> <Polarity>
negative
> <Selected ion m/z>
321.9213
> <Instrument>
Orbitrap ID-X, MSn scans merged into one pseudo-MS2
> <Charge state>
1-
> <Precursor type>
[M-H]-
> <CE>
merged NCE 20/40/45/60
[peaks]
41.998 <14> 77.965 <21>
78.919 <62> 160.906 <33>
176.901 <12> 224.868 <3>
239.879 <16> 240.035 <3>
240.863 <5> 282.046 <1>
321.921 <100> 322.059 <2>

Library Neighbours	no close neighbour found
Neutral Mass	322.9285
Formula	C9H10BrNO3S2
Fragments	239.879 C4H3BrNO2S2-, 160.906 C4H2BrS-, 78.919 Br-, 77.965 NO2S-, 41.998 CNO-
Rdbe	5
Smiles	CC1(C(=O)NS(=O)(=O)c2cc(Br)cs2)CC1
